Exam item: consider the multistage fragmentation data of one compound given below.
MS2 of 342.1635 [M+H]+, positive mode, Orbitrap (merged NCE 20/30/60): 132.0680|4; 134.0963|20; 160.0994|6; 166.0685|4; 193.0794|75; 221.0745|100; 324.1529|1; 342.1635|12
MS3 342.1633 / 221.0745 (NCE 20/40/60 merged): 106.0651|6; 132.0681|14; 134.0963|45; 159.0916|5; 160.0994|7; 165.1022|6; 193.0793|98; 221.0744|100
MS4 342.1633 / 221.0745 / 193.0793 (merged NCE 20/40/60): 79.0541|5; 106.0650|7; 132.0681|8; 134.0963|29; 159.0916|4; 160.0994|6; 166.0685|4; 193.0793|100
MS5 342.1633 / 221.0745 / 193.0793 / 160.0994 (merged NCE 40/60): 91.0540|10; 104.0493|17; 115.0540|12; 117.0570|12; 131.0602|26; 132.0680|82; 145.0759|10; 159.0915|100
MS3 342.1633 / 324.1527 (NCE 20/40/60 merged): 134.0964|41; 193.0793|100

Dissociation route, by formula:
C19H24N3OS+, minus C8H11N gives C11H13N2OS+, minus CO gives C10H13N2S+, minus HS gives C10H12N2+
C19H24N3OS+, minus H2O gives C19H22N3S+
Chemical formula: C19H23N3OS
Output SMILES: Cc1ccc(C)c(NC(=O)CSc2nc(C)c3c(n2)CCCC3)c1
